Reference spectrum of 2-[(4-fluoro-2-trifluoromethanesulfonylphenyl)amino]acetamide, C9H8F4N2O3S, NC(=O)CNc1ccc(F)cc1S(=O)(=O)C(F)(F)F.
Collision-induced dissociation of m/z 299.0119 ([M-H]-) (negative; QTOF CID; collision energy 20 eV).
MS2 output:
# big peaks (over 30%)
132.9577 230.0165 299.0115
# mid-size peaks (5 to 30%)
82.9614 152.0319 165.0466 167.9928 169.0002 187.0107 212.0062 229.0088
CCS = 148.3
